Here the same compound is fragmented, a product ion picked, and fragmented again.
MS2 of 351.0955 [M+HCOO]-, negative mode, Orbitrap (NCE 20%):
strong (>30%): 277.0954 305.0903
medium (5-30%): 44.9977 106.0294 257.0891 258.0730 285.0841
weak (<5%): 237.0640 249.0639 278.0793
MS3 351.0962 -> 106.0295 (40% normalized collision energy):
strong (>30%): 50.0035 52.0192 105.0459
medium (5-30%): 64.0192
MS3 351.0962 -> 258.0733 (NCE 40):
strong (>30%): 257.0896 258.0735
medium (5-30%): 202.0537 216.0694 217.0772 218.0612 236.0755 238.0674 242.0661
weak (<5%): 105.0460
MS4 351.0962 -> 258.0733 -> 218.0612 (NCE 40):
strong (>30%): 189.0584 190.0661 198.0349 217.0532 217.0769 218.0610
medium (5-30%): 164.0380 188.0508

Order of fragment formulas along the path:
C17H14F3N2O3- -(C11H10F3NO2)-> C6H4NO-
C17H14F3N2O3- -(C2H4FNO2)-> C15H10F2NO- -(F2H2)-> C15H8NO-
1. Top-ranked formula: C16H13F3N2O
2. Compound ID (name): 2-(1-cyanocyclopropyl)-N-{3-[4-(trifluoromethyl)phenyl]prop-2-yn-1-yl}acetamide
3. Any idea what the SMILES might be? N#CC1(CC(=O)NCC#Cc2ccc(C(F)(F)F)cc2)CC1
